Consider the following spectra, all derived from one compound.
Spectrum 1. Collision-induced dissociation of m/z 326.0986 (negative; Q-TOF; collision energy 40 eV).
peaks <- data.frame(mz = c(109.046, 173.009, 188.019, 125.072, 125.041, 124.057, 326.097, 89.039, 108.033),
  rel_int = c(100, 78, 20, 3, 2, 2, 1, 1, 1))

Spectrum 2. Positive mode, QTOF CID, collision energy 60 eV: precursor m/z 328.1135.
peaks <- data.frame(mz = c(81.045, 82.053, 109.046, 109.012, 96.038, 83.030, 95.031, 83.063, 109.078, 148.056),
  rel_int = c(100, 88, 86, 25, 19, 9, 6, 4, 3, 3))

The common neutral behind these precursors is 327.1059 from 326.0986 as [M-H]-; 327.1062 from 328.1135 as [M+H]+.
1. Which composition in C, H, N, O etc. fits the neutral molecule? C14H18FN3O3S
2. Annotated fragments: from the [M-H]- precursor, 188.019 C7H7FNO2S-; 173.009 C7H6FO2S-; 109.046 C7H6F-
3. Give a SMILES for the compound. Cc1cc(F)ccc1S(=O)(=O)NCc1coc(CN(C)C)n1
